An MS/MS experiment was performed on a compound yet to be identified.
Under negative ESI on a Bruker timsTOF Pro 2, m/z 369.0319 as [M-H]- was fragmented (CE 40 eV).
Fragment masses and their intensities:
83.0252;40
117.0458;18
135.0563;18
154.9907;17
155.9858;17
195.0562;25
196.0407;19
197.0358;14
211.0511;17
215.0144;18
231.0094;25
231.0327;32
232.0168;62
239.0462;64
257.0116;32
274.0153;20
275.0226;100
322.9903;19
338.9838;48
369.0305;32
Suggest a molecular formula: C15H15ClN2O5S
Write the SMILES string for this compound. COc1cc(S(=O)(=O)Nc2ccccc2C(N)=O)c(OC)cc1Cl
